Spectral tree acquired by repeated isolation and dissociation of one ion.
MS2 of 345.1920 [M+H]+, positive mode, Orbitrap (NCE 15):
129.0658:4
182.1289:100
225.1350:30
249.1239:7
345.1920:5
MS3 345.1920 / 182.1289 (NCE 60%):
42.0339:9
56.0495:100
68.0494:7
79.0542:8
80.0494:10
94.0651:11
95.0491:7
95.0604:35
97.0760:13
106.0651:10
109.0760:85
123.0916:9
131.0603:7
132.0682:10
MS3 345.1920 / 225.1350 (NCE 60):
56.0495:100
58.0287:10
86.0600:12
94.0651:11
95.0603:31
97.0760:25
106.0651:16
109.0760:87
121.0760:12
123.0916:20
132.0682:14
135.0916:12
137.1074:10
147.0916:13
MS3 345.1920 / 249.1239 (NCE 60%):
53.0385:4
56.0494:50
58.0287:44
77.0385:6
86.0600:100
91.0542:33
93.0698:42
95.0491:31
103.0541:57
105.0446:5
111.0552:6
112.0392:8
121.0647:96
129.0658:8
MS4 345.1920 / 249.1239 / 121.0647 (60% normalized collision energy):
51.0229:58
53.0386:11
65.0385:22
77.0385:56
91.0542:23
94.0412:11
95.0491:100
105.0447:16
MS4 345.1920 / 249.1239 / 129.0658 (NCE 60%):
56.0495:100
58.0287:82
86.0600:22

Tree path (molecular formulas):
C18H25N4O3+, minus C9H9NO2 gives C9H16N3O+
C18H25N4O3+, minus C8H8O gives C10H17N4O2+
C18H25N4O3+, minus C5H8N2 gives C13H17N2O3+, minus C5H8N2O2 gives C8H9O+
C18H25N4O3+, minus C5H8N2 gives C13H17N2O3+, minus C8H8O gives C5H9N2O2+
Formula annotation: C18H24N4O3. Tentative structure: Cc1c(C2OCCC2NC(=O)NC(C)c2cccc(O)c2)cnn1C.
